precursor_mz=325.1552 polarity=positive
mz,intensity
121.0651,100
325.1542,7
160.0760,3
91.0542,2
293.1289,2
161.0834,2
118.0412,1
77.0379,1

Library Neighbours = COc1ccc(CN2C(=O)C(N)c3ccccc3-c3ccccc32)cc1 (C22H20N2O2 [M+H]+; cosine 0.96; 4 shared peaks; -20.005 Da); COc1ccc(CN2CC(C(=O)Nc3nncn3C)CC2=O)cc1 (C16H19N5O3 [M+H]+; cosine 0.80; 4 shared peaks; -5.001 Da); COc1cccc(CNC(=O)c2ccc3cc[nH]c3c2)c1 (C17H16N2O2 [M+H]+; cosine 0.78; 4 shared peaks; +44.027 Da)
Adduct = [M+H]+
Neutral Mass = 324.1474
Candidate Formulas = C12H20N8OS (-0.5 ppm), C12H26ClN4O2P (-0.8 ppm), C10H22FN6O3P (+1.3 ppm), C19H20N2O3 (+1.6 ppm), C18H25ClO3 (-4.0 ppm); 42 CHNOPSFCl formulas within 10 ppm
Formula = C19H20N2O3
Fragments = 121.0651 C8H9O+
Smiles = COC(c1ccccc1)c1nnc(COc2cc(C)cc(C)c2)o1
Instrument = Bruker timsTOF Pro 2
Collision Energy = 20 eV
Ccs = 185.8
